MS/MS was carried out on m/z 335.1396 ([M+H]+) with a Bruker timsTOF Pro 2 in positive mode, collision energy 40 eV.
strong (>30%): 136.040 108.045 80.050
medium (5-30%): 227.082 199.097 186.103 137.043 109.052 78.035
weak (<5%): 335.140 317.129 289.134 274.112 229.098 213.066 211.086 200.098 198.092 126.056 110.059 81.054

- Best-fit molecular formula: C20H18N2O3
- Deduced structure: O=c1cc(C(=O)Nc2ccccc2Oc2ccc(C)cc2)ccn1C
